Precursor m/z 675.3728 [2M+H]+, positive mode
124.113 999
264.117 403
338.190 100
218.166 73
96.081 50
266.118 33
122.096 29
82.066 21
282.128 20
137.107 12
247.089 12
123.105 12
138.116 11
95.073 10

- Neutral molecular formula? C17H27N3O2S
- Ring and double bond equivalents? 6
- Candidate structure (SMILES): C=CCN1CCC(Nc2ccc(S(=O)(=O)C(C)(C)C)nc2)CC1
- Common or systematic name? 6-(2-methylpropane-2-sulfonyl)-N-[1-(prop-2-en-1-yl)piperidin-4-yl]pyridin-3-amine
- MS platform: Bruker timsTOF Pro 2
- CE: 60 eV
- Collision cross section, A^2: 263.4
